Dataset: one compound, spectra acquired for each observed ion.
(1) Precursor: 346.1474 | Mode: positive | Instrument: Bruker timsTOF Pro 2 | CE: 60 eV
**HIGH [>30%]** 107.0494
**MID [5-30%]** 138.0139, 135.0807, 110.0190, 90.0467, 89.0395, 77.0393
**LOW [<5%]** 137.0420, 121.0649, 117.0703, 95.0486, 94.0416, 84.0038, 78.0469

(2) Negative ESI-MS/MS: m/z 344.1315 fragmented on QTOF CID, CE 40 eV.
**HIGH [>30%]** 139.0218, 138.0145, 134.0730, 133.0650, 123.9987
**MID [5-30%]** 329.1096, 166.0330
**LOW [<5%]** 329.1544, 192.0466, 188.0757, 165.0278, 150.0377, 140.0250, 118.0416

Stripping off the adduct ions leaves 345.1401 from 346.1474 as [M+H]+; 345.1388 from 344.1315 as [M-H]-.
Top-ranked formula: C19H23NO3S. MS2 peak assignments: from the [M+H]+ precursor, 138.0139 C7H6OS+; 135.0807 C9H11O+; 110.0190 C6H6S+; 90.0467 C7H6+; 77.0393 C6H5+. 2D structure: c1cc(O)ccc1C(C)(C)C(=O)N(C)Cc1ccc(S(C)=O)cc1. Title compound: 2-(4-hydroxyphenyl)-N-[(4-methanesulfinylphenyl)methyl]-N,2-dimethylpropanamide.
